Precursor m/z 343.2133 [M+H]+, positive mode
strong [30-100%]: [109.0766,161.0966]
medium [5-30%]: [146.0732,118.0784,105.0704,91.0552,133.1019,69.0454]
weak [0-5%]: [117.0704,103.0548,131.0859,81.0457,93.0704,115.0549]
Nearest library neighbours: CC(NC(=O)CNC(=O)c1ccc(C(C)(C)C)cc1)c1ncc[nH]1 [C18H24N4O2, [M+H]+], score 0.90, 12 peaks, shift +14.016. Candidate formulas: C19H26N4O2 (+1.3 ppm), C16H27FN4O3 (-2.0 ppm), C12H31N4O5P (+8.2 ppm), C14H24F2N8 (-9.3 ppm); 34 CHNOPSFCl formulas within 10 ppm. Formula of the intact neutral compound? C19H26N4O2. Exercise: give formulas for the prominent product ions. 161.0966 C11H13O+; 146.0732 C8H8N3+; 109.0766 C6H9N2+. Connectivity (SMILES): CC(C)(C)c1ccc(C(=O)NCC(=O)NC(C)(C)c2ncc[nH]2)cc1. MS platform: Bruker timsTOF Pro 2. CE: 60 eV. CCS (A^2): 192.5.
